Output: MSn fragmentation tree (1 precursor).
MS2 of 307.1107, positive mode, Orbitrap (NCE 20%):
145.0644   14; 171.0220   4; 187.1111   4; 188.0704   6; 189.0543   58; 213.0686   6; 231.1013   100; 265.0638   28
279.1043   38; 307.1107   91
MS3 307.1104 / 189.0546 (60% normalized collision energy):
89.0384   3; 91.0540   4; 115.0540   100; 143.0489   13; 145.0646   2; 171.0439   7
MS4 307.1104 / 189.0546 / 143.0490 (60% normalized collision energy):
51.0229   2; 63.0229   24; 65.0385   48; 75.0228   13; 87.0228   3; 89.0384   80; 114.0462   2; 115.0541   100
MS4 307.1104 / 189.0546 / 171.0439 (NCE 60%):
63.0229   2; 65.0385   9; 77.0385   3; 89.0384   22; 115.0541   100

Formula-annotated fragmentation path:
C15H19N2O3S+, minus C4H10N2S gives C11H9O3+, minus CH2O2 gives C10H7O+
C15H19N2O3S+, minus C4H10N2S gives C11H9O3+, minus H2O gives C11H7O2+
{"adduct": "[M+H]+", "formula": "C15H18N2O3S", "smiles": "CC(C)OC(=O)C1C2NC(=S)NC1(C)Oc1ccccc12"}
